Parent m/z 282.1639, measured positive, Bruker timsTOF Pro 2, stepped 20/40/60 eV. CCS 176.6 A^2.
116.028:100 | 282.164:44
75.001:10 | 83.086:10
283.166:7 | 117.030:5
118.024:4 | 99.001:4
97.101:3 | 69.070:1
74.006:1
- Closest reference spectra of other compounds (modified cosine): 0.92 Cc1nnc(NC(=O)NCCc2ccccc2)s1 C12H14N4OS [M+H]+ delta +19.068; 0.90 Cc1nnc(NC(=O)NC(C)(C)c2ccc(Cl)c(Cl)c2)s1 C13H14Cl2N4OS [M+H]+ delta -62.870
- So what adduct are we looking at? [M+H]+
- Provide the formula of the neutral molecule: C14H23N3OS
- Groups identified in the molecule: amide
- SMILES: N(C(=O)C1CCC(CCCC)CC1)c1nnc(C)s1
- State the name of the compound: 4-butyl-N-(5-methyl-1,3,4-thiadiazol-2-yl)cyclohexane-1-carboxamide
